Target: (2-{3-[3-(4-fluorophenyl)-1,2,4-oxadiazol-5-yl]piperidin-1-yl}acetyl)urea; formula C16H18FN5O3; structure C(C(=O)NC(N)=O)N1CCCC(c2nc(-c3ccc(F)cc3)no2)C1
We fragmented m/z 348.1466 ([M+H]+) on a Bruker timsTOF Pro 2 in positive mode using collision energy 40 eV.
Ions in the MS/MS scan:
81.0348: 0.02
94.0658: 0.03
96.0818: 0.19 = C6H10N+
99.0563: 0.03 = C4H7N2O+
124.0765: 0.49
139.0875: 0.20
149.0519: 1.00 = C8H6FN2+
163.0310: 0.04 = C8H4FN2O+
167.0826: 0.26
217.0776: 0.15 = C12H10FN2O+
260.1202: 0.68 = C14H15FN3O+
